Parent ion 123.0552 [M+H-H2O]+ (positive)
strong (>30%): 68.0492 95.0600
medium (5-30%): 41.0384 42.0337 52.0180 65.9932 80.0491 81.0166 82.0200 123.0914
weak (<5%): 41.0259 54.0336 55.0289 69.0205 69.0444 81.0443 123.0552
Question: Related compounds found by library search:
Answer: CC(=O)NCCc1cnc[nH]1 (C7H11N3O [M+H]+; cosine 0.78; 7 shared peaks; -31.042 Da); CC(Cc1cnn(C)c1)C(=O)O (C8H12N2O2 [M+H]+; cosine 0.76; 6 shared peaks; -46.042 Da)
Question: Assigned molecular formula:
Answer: C6H8N2O2
Question: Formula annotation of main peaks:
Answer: 95.0600 C5H7N2+, 81.0443 C4H5N2+, 80.0491 C5H6N+, 69.0444 C3H5N2+, 52.0180 C3H2N+
Question: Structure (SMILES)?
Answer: CCc1ncc(C(=O)O)[nH]1
Question: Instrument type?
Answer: Orbitrap ID-X
Question: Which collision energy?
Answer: NCE 30
